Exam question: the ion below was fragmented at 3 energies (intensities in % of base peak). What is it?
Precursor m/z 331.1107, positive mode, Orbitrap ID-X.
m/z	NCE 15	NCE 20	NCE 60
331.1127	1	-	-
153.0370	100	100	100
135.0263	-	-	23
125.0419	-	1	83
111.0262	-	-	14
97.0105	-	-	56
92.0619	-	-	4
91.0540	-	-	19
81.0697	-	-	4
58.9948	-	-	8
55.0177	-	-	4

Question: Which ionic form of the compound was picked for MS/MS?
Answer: [M+H-H2O]+
Question: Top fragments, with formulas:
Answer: 153.0370 C8H9OS+, 135.0263 C8H7S+, 125.0419 C7H9S+, 111.0262 C6H7S+, 97.0105 C5H5S+, 91.0540 C7H7+
Question: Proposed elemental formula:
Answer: C17H20N2O4S
Question: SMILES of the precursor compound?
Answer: CCc1c(C(=O)NNC(=O)C2C3C=CC(C3)C2C(=O)O)csc1C
